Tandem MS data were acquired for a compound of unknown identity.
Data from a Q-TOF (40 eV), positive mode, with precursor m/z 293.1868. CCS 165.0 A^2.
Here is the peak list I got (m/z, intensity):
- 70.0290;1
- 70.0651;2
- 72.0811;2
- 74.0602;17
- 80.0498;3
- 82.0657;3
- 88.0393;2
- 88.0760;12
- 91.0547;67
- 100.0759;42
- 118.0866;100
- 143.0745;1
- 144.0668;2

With [M+H]+ as the ion type, we get M = 293.1868 - 1.0073 = 292.1795.
At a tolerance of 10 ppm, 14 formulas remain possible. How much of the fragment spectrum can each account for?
C9H24N8OS +0.5 ppm, 73%
C16H24N2O3 +2.8 ppm, 100%
C10H25N6O2P +6.4 ppm, 74%
C9H21FN8O2 +8.1 ppm, 74%
C11H22F2N6O -9.6 ppm, 74%
Most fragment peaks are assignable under C16H24N2O3, so it is kept (+2.8 ppm, RDBE 6).
Top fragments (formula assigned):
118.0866 C5H12NO2+, loss of C11H13NO
100.0759 C5H10NO+, loss of C11H15NO2; methylene-morpholinium
91.0547 C7H7+, loss of C9H18N2O3; benzyl/tropylium
88.0760 C4H10NO+, loss of C12H15NO2
74.0602 C3H8NO+, loss of C13H17NO2
Product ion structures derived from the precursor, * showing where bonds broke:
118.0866 *N1CCOC(CO)C1
91.0547 *C(*)c1ccccc1
88.0760 *C1CN(*)CCO1
Here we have 2-(hydroxymethyl)-N-(2-phenylbutyl)morpholine-4-carboxamide, C16H24N2O3, whose SMILES is CCC(CNC(=O)N1CCOC(CO)C1)c1ccccc1.
